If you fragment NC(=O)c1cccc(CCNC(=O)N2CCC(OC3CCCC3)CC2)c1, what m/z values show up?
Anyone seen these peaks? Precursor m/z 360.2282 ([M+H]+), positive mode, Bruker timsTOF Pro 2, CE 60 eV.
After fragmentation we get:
large (above 30% of base peak): 84.081 [C5H10N+]
medium (5-30%): 77.039 [C6H5+] 80.050 [C5H6N+] 82.066 [C5H8N+] 103.055 [C8H7+] 105.070 [C8H9+] 118.065 [C8H8N+] 131.049 [C9H7O+] 148.076 [C9H10NO+] 174.055 [C10H8NO2+]
small (below 5%): 91.054 [C7H7+] 128.072 [C6H10NO2+]
CCS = 186.5
